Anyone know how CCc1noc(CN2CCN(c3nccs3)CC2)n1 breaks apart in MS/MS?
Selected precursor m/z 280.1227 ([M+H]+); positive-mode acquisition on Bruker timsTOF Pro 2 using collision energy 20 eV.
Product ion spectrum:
MZ | I
82.065 | 6
101.017 | 3
127.033 | 7
182.076 | 100
184.071 | 5
280.124 | 11
Ion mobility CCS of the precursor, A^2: 167.3
